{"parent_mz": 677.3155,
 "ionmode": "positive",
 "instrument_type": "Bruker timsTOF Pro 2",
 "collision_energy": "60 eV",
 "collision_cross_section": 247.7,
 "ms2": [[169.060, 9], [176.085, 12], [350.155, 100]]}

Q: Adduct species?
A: [2M+Na]+
Q: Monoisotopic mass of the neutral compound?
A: 327.1635
Q: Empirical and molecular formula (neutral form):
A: C20H22FNO2
